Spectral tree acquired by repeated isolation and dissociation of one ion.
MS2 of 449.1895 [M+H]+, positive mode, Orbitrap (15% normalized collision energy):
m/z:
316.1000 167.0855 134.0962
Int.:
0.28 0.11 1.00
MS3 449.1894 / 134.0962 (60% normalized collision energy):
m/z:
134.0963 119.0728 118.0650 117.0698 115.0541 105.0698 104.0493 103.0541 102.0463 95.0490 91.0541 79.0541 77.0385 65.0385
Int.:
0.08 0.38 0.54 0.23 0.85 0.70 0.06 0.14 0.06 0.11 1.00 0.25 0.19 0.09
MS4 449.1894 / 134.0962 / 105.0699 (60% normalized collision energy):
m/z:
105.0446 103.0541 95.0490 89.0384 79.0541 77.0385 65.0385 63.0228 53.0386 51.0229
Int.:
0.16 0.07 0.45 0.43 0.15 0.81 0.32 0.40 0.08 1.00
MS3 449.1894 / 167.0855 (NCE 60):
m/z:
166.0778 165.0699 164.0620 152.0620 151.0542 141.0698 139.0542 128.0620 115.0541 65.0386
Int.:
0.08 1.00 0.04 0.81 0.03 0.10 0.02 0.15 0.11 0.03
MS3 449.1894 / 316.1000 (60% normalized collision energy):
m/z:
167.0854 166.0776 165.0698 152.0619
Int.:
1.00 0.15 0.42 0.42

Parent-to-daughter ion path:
C26H29N2O3S+, minus C17H17NO3S gives C9H12N+, minus CH3N gives C8H9+
C26H29N2O3S+, minus C13H18N2O3S gives C13H11+
C26H29N2O3S+, minus C9H11N gives C17H18NO3S+
What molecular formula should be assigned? C26H28N2O3S
Proposed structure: O=C(CC(c1ccccc1)c1ccccc1)NCCS(=O)(=O)N1CCc2ccccc2C1
